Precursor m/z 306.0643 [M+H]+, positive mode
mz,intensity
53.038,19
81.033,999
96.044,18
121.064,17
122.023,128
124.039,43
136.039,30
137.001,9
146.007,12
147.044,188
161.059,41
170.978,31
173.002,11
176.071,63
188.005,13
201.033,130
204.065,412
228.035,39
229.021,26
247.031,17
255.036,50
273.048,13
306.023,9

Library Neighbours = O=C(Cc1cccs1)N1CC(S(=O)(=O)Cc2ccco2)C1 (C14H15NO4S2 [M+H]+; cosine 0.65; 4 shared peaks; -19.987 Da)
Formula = C14H12ClN3O3
Fragments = 204.065 C11H10NO3+; 176.071 C10H10NO2+; 124.039 C6H6NO2+; 122.023 C6H4NO2+; 81.033 C5H5O+
Smiles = c1(Cn2cc(Cl)cn2)ccc(C(=O)NCc2ccco2)o1
Name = 5-[(4-chloro-1H-pyrazol-1-yl)methyl]-N-(2-furylmethyl)-2-furamide
Instrument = Orbitrap ID-X
Collision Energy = 20% (normalized)
